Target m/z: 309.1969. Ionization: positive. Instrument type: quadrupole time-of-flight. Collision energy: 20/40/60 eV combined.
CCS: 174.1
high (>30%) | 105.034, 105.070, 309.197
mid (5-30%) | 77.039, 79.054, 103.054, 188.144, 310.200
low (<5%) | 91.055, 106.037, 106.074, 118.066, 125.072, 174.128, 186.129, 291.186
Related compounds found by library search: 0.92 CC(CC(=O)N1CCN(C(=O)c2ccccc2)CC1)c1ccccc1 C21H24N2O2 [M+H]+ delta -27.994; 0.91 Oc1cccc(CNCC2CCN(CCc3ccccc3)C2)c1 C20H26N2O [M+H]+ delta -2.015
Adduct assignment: [M+H]+
From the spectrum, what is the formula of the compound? C20H24N2O
Determine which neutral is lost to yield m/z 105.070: C12H16N2O
Report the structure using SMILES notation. O=C(NCC1CCN(CCc2ccccc2)C1)c1ccccc1
Title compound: N-{[1-(2-phenylethyl)pyrrolidin-3-yl]methyl}benzamide
